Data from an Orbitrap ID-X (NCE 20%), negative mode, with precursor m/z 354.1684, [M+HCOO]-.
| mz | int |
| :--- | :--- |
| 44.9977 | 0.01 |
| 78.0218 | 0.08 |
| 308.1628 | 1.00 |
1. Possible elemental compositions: C16H19N7 (0.0 ppm), C12H24FN3O5 (+0.6 ppm), C18H22F3N (-0.8 ppm), C13H28NO5P (-1.0 ppm), C13H20FN7O (-3.7 ppm); 11 CHNOPSFCl formulas within 5 ppm
2. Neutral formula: C16H19N7
3. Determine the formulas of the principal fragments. 308.1628 C16H18N7-
4. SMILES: C(c1ccccc1)N1CCC(Nc2ccc3nnnn3n2)CC1
